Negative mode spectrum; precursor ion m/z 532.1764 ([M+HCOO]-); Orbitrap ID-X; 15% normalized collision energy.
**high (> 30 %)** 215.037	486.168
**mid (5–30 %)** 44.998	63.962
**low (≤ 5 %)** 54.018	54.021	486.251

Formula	C24H29N3O6S
Fragments	486.168 C24H28N3O6S-; 63.962 O2S-
Smiles	COc1cc(CS(=O)(=O)c2nc3ccccc3n2CC(=O)N2CC(C)OC(C)C2)cc(OC)c1
